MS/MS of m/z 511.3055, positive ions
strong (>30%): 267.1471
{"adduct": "[2M+Na]+", "formula": "C15H20N2O", "instrument": "Bruker timsTOF Pro 2", "collision_energy": "stepped 20/40 eV", "ccs": "226.3"}
